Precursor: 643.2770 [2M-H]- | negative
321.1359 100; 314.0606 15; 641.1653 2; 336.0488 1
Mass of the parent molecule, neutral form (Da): 322.1430. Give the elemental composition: C18H18N4O2. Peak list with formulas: 321.1359 C18H17N4O2-. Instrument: Bruker timsTOF Pro 2. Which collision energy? 20 eV. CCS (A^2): 245.4.
